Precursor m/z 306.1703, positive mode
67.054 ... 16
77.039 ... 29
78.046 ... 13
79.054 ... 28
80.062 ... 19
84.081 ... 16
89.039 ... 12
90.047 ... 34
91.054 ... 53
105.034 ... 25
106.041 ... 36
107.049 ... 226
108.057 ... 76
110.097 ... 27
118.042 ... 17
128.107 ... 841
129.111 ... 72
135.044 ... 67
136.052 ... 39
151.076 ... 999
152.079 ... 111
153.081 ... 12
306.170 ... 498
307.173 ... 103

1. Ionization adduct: [M+H]+
2. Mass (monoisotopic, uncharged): 305.1627
3. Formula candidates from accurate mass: C17H23NO4 (+1.0 ppm), C12H23F4NO3 (+5.3 ppm), C15H20FN5O (-7.1 ppm), C7H22ClF2N9 (-8.0 ppm), C13H19N7O2 (+9.8 ppm); 18 CHNOPSFCl formulas within 10 ppm
4. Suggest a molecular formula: C17H23NO4
5. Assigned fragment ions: 151.076 C9H11O2+; 135.044 C8H7O2+; 128.107 C7H14NO+; 107.049 C7H7O+; 91.054 C7H7+
6. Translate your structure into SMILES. C12CCCC1N(C(=O)Cc1ccc(OC)c(OC)c1)CCO2
7. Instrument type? Bruker timsTOF Pro 2
8. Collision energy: stepped 20/40/60 eV
9. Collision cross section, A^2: 175.7
